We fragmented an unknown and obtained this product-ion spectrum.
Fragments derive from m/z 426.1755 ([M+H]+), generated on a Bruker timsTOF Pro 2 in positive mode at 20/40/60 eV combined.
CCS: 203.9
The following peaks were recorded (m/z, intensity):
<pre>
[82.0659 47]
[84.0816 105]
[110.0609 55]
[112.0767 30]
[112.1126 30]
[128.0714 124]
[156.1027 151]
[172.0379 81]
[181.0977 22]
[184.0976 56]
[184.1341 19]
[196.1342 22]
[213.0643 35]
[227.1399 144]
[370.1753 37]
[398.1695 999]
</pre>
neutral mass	425.1675
diagnostic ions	84.0816 = tetrahydropyridinium (piperidine type)
formula	C19H22F3N5O3
rdbe	10
groups	ester, amide, benzene ring, piperidine, trifluoromethyl
smiles	CCOC(=O)C1CCN(C(=O)C(C)n2nnc(-c3cccc(C(F)(F)F)c3)n2)CC1
